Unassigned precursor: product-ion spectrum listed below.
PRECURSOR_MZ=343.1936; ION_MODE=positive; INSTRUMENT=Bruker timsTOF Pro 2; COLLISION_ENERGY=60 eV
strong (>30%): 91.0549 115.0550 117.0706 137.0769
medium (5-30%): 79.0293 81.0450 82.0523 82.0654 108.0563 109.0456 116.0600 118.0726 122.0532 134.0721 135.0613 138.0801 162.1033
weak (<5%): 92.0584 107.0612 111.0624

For [M+H]+ the neutral molecule weighs 343.1936 - 1.0073 = 342.1863.
Elemental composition C19H23FN4O (+2.1 ppm, RDBE 10), picked from 42 formulas within 10 ppm.
Reading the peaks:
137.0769 C9H10F+, loss of C10H14N4O
135.0613 C9H8F+, loss of C10H16N4O
109.0456 C7H6F+, loss of C12H18N4O; fluorobenzyl
82.0654 C5H8N+, loss of C14H16FN3O
81.0450 C4H5N2+, loss of C15H19FN2O
So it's C1CC(C(=O)NC(C)c2ccc(C)c(F)c2)CCN1c1cnccn1, which fits C19H23FN4O.
Be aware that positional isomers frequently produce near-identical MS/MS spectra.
